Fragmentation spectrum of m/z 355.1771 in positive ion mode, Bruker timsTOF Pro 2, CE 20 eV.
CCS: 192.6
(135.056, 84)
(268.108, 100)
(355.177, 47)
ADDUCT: [M+H]+
CANDIDATE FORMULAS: C14H25F3N4OS (-0.8 ppm), C11H24ClFN8O2 (+1.0 ppm), C19H22N4O3 (+1.8 ppm); 53 CHNOPSFCl formulas within 10 ppm
FORMULA: C19H22N4O3
GROUPS: amide; benzene ring; morpholine; pyrazole
SMILES: O=C(Nc1ccc(C)c(C(=O)N2CCOCC2)c1)c1cc2n(n1)CCC2
